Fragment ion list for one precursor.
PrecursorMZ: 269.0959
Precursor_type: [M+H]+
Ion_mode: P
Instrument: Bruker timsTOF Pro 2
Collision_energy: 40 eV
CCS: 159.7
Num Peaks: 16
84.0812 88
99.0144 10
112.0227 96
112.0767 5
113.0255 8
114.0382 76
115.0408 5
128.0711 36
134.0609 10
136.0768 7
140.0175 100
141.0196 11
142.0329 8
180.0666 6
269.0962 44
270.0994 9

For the [M+H]+ case the neutral comes to 269.0959 - 1.0073 = 268.0886 Da.
28 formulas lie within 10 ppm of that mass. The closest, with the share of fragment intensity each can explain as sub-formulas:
C12H16N2O3S +1.7 ppm, 94%
C7H17ClN6OS +4.9 ppm, 72%
C10H13FN6S -7.5 ppm, 83%
Since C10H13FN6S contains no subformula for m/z 128.0711, and C12H16N2O3S yields C6H10NO2+, the latter is preferred.
Fragment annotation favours C12H16N2O3S, with a +1.7 ppm error and RDBE of 6.
Key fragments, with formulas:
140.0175 C6H6NOS+, loss of C6H11NO2
128.0711 C6H10NO2+, loss of C6H7NOS
114.0382 C5H8NS+, loss of C7H9NO3
112.0227 C5H6NS+, loss of C7H11NO3
84.0812 C5H10N+, loss of C7H7NO3S; tetrahydropyridinium (piperidine type)
The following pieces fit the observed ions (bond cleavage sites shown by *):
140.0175 *C(=O)c1cnc(CC)s1
128.0711 *N1CCCC(C(=O)O)C1
114.0382 *c1cnc(CC)s1
112.0227 *c1cnc(CC)s1
Hence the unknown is CCc1ncc(C(=O)N2CCCC(C(=O)O)C2)s1, corresponding to C12H16N2O3S.
